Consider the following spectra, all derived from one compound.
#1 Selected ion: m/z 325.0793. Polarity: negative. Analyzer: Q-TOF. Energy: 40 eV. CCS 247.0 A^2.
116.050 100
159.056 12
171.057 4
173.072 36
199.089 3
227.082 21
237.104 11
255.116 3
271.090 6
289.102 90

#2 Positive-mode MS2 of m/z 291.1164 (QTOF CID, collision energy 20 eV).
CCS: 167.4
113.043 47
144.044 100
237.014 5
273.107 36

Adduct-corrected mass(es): 290.1099 from 325.0793 as [M+Cl]-, 290.1091 from 291.1164 as [M+H]+.
- Best-fit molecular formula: C15H18N2O2S
- Fragmentation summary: from the [M+H]+ precursor, 273.107 C15H17N2OS+, 144.044 C9H6NO+, 113.043 C6H9S+
- Which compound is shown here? N-[(4-hydroxythian-4-yl)methyl]-1H-indole-2-carboxamide
- In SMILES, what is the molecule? O=C(NCC1(O)CCSCC1)c1cc2ccccc2[nH]1
